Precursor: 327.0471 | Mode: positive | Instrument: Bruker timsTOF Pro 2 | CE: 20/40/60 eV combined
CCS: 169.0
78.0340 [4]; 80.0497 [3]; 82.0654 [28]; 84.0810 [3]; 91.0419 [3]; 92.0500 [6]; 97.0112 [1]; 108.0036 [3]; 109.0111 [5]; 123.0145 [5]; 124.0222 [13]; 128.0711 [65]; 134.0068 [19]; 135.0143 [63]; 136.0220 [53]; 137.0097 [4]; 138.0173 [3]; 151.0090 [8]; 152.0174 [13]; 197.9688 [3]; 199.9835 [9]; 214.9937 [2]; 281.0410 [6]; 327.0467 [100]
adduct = [M+H]+
neutral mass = 326.0395
candidate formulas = C13H14N2O4S2 (+1.0 ppm), C12H12FN4O2PS (-1.3 ppm), C12H17Cl2FN2OS (-7.5 ppm); 105 CHNOPSFCl formulas within 10 ppm
formula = C13H14N2O4S2
smiles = CC1CCC(C(=O)O)N1S(=O)(=O)c1cnc2ccsc2c1
